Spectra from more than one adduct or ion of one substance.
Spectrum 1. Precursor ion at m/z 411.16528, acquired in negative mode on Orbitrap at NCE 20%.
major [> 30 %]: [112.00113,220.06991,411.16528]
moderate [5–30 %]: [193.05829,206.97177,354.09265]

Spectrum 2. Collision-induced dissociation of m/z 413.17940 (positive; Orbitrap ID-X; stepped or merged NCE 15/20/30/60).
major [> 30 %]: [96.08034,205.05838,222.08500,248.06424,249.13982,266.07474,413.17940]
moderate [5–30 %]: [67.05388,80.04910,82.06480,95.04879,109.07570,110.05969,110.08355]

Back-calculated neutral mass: 412.1726 from 411.16528 as [M-H]-; 412.1721 from 413.17940 as [M+H]+.
formula	C19H23F3N4O3
fragments	from the [M-H]- precursor, 220.06991 C8H9F3N3O-
smiles	CCCCOc1ccc(NC(=O)N2CCC(c3nnc(C(F)(F)F)o3)CC2)cc1
